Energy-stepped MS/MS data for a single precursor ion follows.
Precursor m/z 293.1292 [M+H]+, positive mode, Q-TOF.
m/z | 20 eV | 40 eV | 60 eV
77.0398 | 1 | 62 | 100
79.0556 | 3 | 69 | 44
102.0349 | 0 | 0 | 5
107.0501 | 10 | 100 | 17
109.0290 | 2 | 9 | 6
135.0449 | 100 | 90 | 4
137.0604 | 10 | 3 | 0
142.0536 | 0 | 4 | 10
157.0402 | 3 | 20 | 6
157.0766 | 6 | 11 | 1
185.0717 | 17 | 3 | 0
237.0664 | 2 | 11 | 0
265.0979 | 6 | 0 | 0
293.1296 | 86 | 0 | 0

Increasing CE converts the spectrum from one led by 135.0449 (C8H7O2+) to one led by 77.0398 (C6H5+).
1. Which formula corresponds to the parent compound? C18H16N2O2
2. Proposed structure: N1(C(=O)c2ccoc2C2CC2)CCCc2c(C#N)cccc21
3. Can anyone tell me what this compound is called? 1-(2-cyclopropylfuran-3-carbonyl)-1,2,3,4-tetrahydroquinoline-5-carbonitrile
